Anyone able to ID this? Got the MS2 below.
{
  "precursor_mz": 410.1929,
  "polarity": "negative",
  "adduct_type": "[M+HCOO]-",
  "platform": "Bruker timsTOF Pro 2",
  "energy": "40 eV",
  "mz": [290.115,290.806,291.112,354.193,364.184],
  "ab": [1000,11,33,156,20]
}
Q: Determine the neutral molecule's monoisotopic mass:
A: 365.1951
Q: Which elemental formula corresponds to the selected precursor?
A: C19H28N3O7-
Q: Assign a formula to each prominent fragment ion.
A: 290.115 C14H16N3O4-
Q: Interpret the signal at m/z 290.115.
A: C14H16N3O4-
Q: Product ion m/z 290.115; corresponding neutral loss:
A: C5H12O3
Q: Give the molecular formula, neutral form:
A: C18H27N3O5
Q: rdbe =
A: 7
Q: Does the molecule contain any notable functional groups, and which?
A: amide; carbamate; piperidine; furan
Q: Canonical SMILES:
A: CC(C)(C)OC(=O)NCCC(=O)NC1CCN(C(=O)c2ccoc2)CC1
